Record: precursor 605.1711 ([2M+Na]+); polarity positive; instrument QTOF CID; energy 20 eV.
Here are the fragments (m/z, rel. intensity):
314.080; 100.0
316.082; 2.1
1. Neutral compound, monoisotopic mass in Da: 291.0907
2. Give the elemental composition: C15H14FNO4
3. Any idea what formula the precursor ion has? C30H28F2N2NaO8+
